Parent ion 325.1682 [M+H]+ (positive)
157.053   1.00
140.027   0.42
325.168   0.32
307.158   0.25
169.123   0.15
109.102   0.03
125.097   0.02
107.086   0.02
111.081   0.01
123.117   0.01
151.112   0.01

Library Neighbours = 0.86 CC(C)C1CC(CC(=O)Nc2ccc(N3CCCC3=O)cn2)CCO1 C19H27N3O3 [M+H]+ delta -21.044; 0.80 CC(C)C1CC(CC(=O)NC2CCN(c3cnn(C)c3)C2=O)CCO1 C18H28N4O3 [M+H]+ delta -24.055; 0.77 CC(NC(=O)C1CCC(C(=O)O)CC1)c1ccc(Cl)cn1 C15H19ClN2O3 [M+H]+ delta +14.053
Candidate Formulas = C17H25ClN2O2 (+1.4 ppm), C15H29FO2S2 (+5.0 ppm), C9H22FN8O2P (+6.7 ppm), C15H24ClF3N2 (+9.0 ppm), C12H23ClF2N6 (-9.7 ppm); 34 CHNOPSFCl formulas within 10 ppm
Formula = C17H25ClN2O2
Smiles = CC(NC(=O)CC1CCOC(C(C)C)C1)c1ccc(Cl)cn1
Instrument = Bruker timsTOF Pro 2
Collision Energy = 20 eV
Ccs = 181.6
